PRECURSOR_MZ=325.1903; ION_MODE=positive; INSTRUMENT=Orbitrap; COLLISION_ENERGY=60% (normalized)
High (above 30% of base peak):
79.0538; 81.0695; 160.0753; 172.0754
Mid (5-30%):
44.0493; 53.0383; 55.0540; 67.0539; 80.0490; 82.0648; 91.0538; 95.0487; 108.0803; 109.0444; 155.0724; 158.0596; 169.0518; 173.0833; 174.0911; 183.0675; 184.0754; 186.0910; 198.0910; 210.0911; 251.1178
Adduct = [M+H]+
Fragments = 186.0910 C12H12NO+, 184.0754 C12H10NO+, 172.0754 C11H10NO+, 160.0753 C10H10NO+, 81.0695 C6H9+, 79.0538 C6H7+, 67.0539 C5H7+, 53.0383 C4H5+
Formula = C20H24N2O2
Class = Cinchona alkaloids
Groups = alcohol, methoxy, tertiary amine, benzene ring, pyridine, piperidine
Smiles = C=CC1CN2CCC1CC2C(O)c1ccnc2ccc(OC)cc12
